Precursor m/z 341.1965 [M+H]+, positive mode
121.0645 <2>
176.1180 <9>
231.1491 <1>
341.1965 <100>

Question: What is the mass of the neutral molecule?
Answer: 340.1899
Question: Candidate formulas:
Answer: C19H32OS2 (-0.7 ppm), C19H24N4O2 (-2.1 ppm), C14H27F3N4S (-4.8 ppm), C12H29N4O5P (+4.9 ppm); 20 CHNOPSFCl formulas within 5 ppm
Question: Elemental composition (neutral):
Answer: C19H24N4O2
Question: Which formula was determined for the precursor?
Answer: C19H25N4O2+
Question: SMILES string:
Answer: CC(Oc1ccccc1)C(=O)NCC1CCN(c2cnccn2)CC1
Question: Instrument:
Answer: Orbitrap ID-X
Question: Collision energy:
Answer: 20% (normalized)
